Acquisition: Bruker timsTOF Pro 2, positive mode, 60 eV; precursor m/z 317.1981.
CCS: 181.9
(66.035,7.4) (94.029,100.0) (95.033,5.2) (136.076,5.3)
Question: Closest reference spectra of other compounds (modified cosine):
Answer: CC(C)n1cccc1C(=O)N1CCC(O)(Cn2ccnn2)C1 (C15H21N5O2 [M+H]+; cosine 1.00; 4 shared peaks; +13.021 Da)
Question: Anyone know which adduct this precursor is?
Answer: [M+H]+
Question: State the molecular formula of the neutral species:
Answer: C17H24N4O2
Question: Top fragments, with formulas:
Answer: 136.076 C8H10NO+; 94.029 C5H4NO+; 66.035 C4H4N+
Question: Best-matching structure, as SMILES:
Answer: Cc1cc(CN2CCN(C(=O)c3cccn3C(C)C)CC2)no1
